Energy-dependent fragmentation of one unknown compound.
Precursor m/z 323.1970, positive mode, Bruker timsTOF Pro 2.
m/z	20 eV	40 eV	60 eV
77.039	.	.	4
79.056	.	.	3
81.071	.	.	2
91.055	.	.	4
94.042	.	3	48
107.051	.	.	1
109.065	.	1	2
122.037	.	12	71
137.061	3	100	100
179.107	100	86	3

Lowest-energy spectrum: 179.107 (C11H15O2+) on top. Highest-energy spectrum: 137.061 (C8H9O2+) on top.
In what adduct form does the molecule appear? [M+H]+. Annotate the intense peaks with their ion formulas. 179.107 C11H15O2+, 137.061 C8H9O2+, 122.037 C7H6O2+, 94.042 C6H6O+. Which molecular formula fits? C17H26N2O4. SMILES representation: CCCOc1cc(CN2CCOC(C)C2C(N)=O)ccc1OC.
